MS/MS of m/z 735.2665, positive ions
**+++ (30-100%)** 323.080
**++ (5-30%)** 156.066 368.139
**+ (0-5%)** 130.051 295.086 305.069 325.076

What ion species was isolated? [2M+H]+. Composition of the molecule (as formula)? C17H22ClN3O4. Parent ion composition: C34H45Cl2N6O8+. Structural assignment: CN(C)CCN(CC(=O)O)C(=O)C1CC(=O)N(c2ccc(Cl)cc2)C1. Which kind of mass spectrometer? Bruker timsTOF Pro 2. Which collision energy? 60 eV. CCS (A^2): 259.5.
